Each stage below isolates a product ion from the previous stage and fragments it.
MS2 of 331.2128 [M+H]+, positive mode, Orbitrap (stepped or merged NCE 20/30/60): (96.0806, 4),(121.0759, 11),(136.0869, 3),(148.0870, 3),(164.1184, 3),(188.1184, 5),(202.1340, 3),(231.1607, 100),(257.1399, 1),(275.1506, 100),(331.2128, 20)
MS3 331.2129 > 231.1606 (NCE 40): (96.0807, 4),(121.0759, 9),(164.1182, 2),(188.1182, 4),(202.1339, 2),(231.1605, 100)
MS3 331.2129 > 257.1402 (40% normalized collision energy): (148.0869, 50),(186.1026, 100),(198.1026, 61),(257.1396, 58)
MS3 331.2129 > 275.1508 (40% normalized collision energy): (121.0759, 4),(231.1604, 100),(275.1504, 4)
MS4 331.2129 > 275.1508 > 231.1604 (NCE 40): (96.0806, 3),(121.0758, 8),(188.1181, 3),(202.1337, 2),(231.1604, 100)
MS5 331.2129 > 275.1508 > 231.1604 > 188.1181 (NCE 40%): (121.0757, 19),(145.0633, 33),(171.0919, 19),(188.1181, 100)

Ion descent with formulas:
C18H27N4O2+ -(C5H8O2)-> C13H19N4+
C18H27N4O2+ -(C4H10O)-> C14H17N4O+
C18H27N4O2+ -(C4H8)-> C14H19N4O2+ -(CO2)-> C13H19N4+ -(C2H5N)-> C11H14N3+
formula: C18H26N4O2
smiles: CC(C)(C)OC(=O)N1CC2CN(c3cc4c(nn3)CCC4)CC2C1
